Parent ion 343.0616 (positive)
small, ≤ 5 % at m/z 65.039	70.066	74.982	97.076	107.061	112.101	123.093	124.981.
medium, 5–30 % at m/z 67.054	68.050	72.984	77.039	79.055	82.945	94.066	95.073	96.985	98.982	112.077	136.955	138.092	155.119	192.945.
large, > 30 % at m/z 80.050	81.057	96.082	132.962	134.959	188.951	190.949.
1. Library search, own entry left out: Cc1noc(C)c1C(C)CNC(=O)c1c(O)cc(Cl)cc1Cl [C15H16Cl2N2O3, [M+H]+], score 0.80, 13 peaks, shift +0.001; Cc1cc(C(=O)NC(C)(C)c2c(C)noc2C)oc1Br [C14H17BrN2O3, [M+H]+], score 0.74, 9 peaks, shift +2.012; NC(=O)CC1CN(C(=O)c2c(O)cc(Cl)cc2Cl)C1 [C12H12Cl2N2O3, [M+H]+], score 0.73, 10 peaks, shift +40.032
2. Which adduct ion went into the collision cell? [M+H]+
3. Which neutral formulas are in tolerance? C15H16Cl2N2O3 (+1.5 ppm), C14H16ClN2O4P (+2.1 ppm), C13H11F5O5 (+4.9 ppm), C8H13Cl2FN8O2 (+6.0 ppm); 129 CHNOPSFCl formulas within 10 ppm
4. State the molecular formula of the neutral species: C15H16Cl2N2O3
5. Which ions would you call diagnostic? 77.039 = phenyl
6. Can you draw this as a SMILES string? Cc1noc(C)c1CC(C)NC(=O)c1c(O)cc(Cl)cc1Cl
7. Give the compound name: 2,4-dichloro-N-[1-(3,5-dimethyl-1,2-oxazol-4-yl)propan-2-yl]-6-hydroxybenzamide
8. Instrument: Bruker timsTOF Pro 2
9. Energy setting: 60 eV
10. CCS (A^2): 174.8
